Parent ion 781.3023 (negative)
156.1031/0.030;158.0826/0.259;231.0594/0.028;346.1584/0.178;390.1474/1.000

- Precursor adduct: [2M-H]-
- What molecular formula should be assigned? C19H22FN3O5
- Assign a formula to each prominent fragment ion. 390.1474 C19H21FN3O5-, 158.0826 C7H12NO3-, 156.1031 C8H14NO2-
- Give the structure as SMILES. Cc1ccc(-c2noc(CCC(=O)N(CC(=O)O)C3CCOCC3)n2)cc1F
- Which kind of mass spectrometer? Bruker timsTOF Pro 2
- Energy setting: 40 eV
- Collision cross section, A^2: 266.2
